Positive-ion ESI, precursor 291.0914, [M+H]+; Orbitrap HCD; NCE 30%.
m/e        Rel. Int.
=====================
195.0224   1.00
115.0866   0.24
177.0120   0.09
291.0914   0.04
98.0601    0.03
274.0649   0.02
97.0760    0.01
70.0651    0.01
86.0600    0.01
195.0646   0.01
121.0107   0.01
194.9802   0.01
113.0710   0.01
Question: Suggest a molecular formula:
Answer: C13H14N4O2S
Question: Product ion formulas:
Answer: 177.0120 C8H5N2OS+, 115.0866 C5H11N2O+
Question: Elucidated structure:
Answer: NC(=O)C1CCN(C(=O)c2cc(-c3cccs3)[nH]n2)C1
Question: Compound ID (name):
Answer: 1-[3-(thiophen-2-yl)-1H-pyrazole-5-carbonyl]pyrrolidine-3-carboxamide
